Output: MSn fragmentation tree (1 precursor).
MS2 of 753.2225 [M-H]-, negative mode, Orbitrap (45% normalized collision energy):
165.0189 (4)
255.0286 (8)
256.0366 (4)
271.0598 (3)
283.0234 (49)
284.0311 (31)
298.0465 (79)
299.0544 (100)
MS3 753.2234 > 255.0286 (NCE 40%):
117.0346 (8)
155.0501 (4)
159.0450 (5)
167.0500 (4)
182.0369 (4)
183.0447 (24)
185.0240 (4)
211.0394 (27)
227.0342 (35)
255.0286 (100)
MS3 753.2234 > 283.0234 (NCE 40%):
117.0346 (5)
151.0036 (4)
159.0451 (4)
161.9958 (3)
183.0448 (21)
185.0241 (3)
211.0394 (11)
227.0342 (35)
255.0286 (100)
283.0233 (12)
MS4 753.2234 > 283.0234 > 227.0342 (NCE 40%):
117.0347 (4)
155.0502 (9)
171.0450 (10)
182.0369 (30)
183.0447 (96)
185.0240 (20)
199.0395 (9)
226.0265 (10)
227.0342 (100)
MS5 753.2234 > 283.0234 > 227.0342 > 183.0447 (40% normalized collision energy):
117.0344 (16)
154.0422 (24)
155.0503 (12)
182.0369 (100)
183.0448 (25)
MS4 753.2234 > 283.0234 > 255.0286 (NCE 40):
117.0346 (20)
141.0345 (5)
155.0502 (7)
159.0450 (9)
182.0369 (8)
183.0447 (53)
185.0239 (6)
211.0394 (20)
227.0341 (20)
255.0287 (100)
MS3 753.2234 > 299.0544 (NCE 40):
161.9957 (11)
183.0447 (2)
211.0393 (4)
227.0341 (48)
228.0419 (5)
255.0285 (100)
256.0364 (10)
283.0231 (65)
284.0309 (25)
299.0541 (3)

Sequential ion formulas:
C34H41O19- -(C20H34O14)-> C14H7O5-
C34H41O19- -(C19H34O13)-> C15H7O6- -(C2O2)-> C13H7O4- -(CO2)-> C12H7O2-
C34H41O19- -(C19H34O13)-> C15H7O6- -(CO)-> C14H7O5-
C34H41O19- -(C18H30O13)-> C16H11O6-
{"formula": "C34H42O19", "smiles": "COc1cc(O)c2c(=O)c(OC3OC(COC4OC(C)C(O)C(OC5OC(C)C(O)C(O)C5O)C4O)C(O)C(O)C3O)c(-c3ccc(O)cc3)oc2c1", "name": "Catharticin"}
